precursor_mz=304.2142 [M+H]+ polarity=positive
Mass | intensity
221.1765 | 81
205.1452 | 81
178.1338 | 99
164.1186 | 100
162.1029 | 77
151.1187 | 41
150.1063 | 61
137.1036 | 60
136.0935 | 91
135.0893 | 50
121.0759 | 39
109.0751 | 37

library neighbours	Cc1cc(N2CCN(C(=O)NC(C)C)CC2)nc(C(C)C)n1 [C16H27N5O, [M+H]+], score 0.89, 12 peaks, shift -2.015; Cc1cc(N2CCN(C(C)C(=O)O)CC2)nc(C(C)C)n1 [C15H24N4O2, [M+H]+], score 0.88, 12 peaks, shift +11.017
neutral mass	303.2059
candidate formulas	C14H30N3O2P (-2.1 ppm), C16H25N5O (+3.3 ppm), C15H29NO5 (+7.8 ppm); 8 CHNOPSFCl formulas within 10 ppm
formula	C16H25N5O
smiles	C1CN(c2cc(C)nc(C(C)C)n2)CCN1C(=O)NC1CC1
instrument	Bruker timsTOF Pro 2
collision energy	60 eV
ccs	180.6
